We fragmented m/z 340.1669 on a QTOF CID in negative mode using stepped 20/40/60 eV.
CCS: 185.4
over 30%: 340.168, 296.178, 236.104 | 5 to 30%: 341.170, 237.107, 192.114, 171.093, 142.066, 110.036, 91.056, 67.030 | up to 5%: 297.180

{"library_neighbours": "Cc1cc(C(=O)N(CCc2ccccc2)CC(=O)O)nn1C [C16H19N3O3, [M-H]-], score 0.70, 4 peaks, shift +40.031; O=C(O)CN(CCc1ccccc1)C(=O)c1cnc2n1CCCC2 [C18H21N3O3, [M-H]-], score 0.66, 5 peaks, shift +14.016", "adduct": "[M-H]-", "neutral_mass": "341.1739", "formula": "C19H23N3O3", "fragments": "296.178 C18H22N3O-; 236.104 C11H14N3O3-; 192.114 C10H14N3O-", "groups": "carboxylic acid, amide, benzene ring, piperidine, pyrazole", "smiles": "CC1CCC(C(=O)O)CN1C(=O)c1ccn(CCc2ccccc2)n1"}
